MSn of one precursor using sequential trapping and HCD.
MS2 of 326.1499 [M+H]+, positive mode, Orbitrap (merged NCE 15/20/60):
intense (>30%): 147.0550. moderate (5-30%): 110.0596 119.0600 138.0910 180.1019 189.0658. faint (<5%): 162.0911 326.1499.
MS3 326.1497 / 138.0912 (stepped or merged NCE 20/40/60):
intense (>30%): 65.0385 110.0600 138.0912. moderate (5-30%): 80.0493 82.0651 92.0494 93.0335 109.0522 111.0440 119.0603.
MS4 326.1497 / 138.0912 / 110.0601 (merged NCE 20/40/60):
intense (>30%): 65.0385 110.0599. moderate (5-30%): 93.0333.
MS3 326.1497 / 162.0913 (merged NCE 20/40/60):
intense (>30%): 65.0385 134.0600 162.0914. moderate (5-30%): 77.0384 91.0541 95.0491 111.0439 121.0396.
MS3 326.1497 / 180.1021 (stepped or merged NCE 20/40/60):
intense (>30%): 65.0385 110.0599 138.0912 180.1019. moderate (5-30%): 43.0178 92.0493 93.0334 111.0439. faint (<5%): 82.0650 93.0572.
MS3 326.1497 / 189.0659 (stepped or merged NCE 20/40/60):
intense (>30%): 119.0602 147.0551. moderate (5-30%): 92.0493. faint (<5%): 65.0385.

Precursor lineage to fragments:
C18H20N3O3+, minus C10H8N2O2 gives C8H12NO+, minus C2H4 gives C6H8NO+
C18H20N3O3+, minus C8H8N2O2 gives C10H12NO+
C18H20N3O3+, minus C8H6N2O gives C10H14NO2+
C18H20N3O3+, minus C8H11NO gives C10H9N2O2+
Formula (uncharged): C18H19N3O3. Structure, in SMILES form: CCOc1ccc(NC(=O)CC2Nc3ccccc3NC2=O)cc1.
